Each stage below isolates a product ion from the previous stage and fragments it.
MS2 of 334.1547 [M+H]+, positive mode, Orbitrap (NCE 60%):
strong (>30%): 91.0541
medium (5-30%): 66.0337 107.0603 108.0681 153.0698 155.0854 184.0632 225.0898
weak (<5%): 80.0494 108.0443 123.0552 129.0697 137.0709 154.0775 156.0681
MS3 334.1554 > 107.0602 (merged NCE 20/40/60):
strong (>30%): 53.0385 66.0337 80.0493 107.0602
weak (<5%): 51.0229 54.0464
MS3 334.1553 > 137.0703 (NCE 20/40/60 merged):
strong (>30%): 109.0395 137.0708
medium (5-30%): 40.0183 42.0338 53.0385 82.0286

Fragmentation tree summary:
C20H20N3O2+ -(C14H13NO2)-> C6H7N2+
C20H20N3O2+ -(C13H11NO)-> C7H9N2O+
FORMULA: C20H19N3O2
SMILES: Cc1ncnc(C(=O)Nc2ccc(OCc3ccccc3)cc2)c1C
